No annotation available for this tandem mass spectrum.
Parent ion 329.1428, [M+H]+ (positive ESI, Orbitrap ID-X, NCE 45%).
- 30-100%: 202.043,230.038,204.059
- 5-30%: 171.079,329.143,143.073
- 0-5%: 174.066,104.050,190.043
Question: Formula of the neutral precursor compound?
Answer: C17H20N4OS
Question: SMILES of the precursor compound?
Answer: O=C(CSc1ccc(-c2ccncc2)nn1)NC1CCCCC1
